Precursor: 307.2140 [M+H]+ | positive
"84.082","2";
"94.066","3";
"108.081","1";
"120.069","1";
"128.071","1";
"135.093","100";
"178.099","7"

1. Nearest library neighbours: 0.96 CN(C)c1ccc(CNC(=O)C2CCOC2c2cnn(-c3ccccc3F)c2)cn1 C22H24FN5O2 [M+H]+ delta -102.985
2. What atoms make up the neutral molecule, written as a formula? C16H26N4O2
3. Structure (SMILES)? CCOC1CCCN(C(=O)NC2CCCc3c2cnn3C)C1
4. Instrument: Bruker timsTOF Pro 2
5. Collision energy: 40 eV
6. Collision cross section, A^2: 174.9
